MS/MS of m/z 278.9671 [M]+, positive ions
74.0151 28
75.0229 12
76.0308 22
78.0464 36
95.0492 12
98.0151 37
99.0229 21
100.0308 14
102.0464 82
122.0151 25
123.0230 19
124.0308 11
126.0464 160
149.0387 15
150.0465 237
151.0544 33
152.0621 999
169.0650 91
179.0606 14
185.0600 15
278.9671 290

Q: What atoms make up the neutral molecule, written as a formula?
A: C12H8I+
Q: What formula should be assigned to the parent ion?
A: C12H8I+
Q: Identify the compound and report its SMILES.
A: c1ccc2c(c1)-c1ccccc1[I+]2
Q: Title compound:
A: Diphenyleneiodonium
Q: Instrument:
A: Orbitrap ID-X, MSn scans merged into one pseudo-MS2
Q: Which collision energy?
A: stepped or merged NCE 20/40/45/60
